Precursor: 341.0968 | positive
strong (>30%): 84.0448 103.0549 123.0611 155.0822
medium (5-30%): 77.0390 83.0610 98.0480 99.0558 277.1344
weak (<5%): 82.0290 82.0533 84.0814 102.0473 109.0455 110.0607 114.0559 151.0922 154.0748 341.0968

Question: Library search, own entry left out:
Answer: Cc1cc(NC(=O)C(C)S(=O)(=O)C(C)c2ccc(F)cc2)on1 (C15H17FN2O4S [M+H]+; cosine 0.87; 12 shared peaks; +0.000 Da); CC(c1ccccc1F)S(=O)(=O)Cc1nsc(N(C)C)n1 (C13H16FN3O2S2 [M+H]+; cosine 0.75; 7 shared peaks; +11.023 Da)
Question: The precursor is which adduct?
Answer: [M+H]+
Question: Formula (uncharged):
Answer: C15H17FN2O4S
Question: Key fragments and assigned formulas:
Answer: 123.0611 C8H8F+, 99.0558 C4H7N2O+, 98.0480 C4H6N2O+, 84.0448 C4H6NO+, 83.0610 C4H7N2+, 82.0290 C4H4NO+, 77.0390 C6H5+
Question: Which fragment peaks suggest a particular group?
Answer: 77.0390 = phenyl
Question: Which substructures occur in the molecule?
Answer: amide; sulfone; benzene ring; aryl fluoride
Question: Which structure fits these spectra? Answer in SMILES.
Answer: Cc1cc(NC(=O)C(C)S(=O)(=O)C(C)c2ccccc2F)on1
Question: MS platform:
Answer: Bruker timsTOF Pro 2
Question: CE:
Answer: 20/40/60 eV combined
Question: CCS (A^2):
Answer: 174.9
